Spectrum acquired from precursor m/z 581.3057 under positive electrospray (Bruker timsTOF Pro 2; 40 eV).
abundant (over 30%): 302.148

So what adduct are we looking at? [2M+Na]+. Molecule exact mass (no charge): 279.1583. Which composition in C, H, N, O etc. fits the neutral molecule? C14H21N3O3. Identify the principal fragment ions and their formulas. 302.148 C14H21N3NaO3+. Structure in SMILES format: O=C(NCCCN1CCCC1=O)NC(C)c1ccco1.
